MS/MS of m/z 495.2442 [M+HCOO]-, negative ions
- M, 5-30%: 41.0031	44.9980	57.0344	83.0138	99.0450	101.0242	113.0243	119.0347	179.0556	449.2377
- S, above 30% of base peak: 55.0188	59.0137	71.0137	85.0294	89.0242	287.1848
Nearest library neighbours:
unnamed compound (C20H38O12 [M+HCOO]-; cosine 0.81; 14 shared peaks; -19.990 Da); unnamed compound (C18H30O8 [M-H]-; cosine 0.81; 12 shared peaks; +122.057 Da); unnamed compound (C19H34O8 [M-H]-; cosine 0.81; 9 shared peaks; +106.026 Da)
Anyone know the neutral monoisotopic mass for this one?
450.2465
Formula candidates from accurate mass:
C21H38O10 (-1.1 ppm), C15H37ClF2N8OS (-1.7 ppm), C18H30F4N8O (-4.2 ppm), C13H30F4N10O3 (+4.8 ppm); 59 CHNOPSFCl formulas within 5 ppm
Formula:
C21H38O10
Predicted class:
Prenol lipids / Terpene glycosides
Which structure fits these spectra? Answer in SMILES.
CC(C)(O)C1CCC2(CO)C(O)CCC(C)(O)C2C1OC1OC(CO)C(O)C(O)C1O
What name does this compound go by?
Dictamnoside D
Instrument:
Orbitrap ID-X, MSn scans merged into one pseudo-MS2
Energy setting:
NCE 20/30/40/60 merged
